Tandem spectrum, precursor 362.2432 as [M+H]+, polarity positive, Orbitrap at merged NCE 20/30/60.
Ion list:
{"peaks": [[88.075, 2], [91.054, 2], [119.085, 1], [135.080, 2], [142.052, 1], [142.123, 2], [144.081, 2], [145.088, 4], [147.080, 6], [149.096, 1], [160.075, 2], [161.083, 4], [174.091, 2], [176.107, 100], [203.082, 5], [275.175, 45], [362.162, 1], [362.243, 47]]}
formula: C20H31N3O3
smiles: COc1cccc2c1CCN(CC(=O)NCC(C)(C)N1CCOCC1)C2
